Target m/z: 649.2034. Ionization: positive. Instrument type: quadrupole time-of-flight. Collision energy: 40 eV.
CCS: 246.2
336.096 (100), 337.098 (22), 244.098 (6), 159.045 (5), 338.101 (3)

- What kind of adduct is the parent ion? [2M+Na]+
- Identify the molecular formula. C16H15N3O4
- Note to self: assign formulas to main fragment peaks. 336.096 C16H15N3NaO4+; 244.098 C14H14NO3+; 159.045 C10H7O2+
- What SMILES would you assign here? O1CCN(C(=O)c2oc3ccccc3c2C)C(c2ncon2)C1
